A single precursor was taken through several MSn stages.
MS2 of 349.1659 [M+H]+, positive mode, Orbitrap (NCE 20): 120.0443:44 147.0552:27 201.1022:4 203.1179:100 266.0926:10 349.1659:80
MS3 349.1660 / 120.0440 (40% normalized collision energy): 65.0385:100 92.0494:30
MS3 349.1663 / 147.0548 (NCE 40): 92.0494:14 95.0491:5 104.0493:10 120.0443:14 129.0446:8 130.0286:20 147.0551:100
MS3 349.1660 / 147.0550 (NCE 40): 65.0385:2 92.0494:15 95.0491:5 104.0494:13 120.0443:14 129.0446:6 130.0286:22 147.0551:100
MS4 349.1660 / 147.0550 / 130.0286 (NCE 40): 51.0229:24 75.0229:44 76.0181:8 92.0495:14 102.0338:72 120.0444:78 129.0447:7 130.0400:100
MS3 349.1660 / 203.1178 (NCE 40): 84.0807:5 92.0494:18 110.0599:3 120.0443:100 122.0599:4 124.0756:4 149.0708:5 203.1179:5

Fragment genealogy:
C20H21N4O2+, minus C13H15N3O gives C7H6NO+
C20H21N4O2+, minus C12H14N2O gives C8H7N2O+, minus H3N gives C8H4NO+
C20H21N4O2+, minus C8H6N2O gives C12H15N2O+
1. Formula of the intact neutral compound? C20H20N4O2
2. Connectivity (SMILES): Cc1ccncc1C(=O)N1CCC(n2cnc3ccccc3c2=O)CC1
